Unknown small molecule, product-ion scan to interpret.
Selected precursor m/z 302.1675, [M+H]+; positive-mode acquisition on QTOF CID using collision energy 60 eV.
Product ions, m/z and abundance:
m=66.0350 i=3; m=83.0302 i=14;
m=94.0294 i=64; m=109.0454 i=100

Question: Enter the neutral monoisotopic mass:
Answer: 301.1590
Question: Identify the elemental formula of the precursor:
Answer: C17H21FN3O+
Question: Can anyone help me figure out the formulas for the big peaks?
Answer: 109.0454 C7H6F+, 94.0294 C5H4NO+
Question: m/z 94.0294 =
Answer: C5H4NO+
Question: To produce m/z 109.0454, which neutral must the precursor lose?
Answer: C10H15N3O
Question: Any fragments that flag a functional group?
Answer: 109.0454 = fluorobenzyl
Question: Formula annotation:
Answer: C17H20FN3O
Question: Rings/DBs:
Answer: 9
Question: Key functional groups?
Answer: amide; tertiary amine; benzene ring; piperidine; aryl fluoride
Question: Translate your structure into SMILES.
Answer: O=C(NC1CCN(Cc2ccc(F)cc2)CC1)c1cc[nH]c1
